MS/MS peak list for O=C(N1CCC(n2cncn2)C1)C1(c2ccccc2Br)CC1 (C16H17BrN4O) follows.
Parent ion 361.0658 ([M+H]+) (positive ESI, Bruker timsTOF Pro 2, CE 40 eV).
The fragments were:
- 115.054: 7
- 116.062: 100
- 194.981: 8
